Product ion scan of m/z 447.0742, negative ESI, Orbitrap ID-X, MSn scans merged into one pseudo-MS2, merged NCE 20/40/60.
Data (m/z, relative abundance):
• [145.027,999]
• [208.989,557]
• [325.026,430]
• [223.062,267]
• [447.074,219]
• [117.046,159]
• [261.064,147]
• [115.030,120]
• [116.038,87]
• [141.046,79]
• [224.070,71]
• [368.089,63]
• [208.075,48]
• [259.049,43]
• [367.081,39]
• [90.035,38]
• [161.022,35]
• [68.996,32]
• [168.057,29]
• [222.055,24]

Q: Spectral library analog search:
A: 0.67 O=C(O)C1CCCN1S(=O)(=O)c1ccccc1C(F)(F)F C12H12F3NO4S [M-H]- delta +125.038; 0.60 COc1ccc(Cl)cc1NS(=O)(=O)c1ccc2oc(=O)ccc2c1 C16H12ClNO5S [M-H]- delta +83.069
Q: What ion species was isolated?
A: [M-H]-
Q: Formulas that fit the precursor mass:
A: C16H20F4O8S (-0.1 ppm), C19H26Cl2N2O2S2 (+0.4 ppm), C20H15F3N4O3S (-0.5 ppm), C18H15ClF2N8S (+4.0 ppm), C16H14F5N6O2P (-4.7 ppm); 188 CHNOPSFCl formulas within 5 ppm
Q: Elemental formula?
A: C20H15F3N4O3S
Q: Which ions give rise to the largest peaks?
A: 208.989 C7H4F3O2S-, 145.027 C7H4F3-, 90.035 C6H4N-
Q: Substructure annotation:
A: methoxy, aniline nitrogen, sulfonamide, benzene ring, imidazole, trifluoromethyl
Q: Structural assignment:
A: COc1ccc2nc(-c3ccc(NS(=O)(=O)c4cccc(C(F)(F)F)c4)cc3)cn2n1
